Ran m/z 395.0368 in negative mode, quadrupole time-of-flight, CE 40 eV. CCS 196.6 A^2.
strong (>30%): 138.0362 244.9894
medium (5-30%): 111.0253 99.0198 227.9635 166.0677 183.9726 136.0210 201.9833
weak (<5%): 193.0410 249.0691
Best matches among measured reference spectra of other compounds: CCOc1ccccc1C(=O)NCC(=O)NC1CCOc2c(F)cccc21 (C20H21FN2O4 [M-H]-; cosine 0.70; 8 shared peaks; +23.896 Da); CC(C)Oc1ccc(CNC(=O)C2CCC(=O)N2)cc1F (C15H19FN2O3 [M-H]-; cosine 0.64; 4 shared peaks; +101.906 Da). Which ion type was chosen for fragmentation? [M-H]-. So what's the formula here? C18H15Cl2FN2O3. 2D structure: O=C(CNC(=O)c1ccc(Cl)c(Cl)c1)NC1CCOc2c(F)cccc21. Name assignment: 2-[(3,4-dichlorophenyl)formamido]-N-[(4S)-8-fluoro-3,4-dihydro-2H-1-benzopyran-4-yl]acetamide.
